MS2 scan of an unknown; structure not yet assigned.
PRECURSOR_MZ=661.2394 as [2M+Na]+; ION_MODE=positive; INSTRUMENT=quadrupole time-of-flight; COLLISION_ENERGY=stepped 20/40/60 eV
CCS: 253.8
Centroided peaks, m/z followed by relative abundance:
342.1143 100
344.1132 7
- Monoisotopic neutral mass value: 319.1242
- formula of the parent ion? C34H42N2NaO6S2+
- Fragment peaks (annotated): 342.1143 C17H21NNaO3S+
- The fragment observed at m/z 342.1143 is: C17H21NNaO3S+
- Elemental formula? C17H21NO3S
- RDBE: 8
- Please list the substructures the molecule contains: methoxy, sulfonamide, benzene ring
- Predicted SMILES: c1(C)cc(OC)c(S(=O)(=O)NC(C)c2ccccc2)cc1C
